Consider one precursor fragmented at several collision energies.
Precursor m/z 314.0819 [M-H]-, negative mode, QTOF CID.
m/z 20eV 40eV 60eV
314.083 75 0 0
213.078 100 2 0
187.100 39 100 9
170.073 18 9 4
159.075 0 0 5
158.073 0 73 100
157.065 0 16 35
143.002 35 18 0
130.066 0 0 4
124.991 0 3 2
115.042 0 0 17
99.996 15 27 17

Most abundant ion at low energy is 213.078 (C11H9N4O-); at high energy it is 158.073 (C9H8N3-).
Fragments: 213.078 C11H9N4O-, 187.100 C10H11N4-, 170.073 C10H8N3-, 158.073 C9H8N3-, 143.002 C5H4ClN2O-, 99.996 C4H3ClN-
Formula: C15H14ClN5O
Smiles: c1ccc(-c2n[nH]c(CCNC(=O)c3cc(Cl)c[nH]3)n2)cc1
Name: 4-chloro-N-[2-(3-phenyl-1H-1,2,4-triazol-5-yl)ethyl]-1H-pyrrole-2-carboxamide
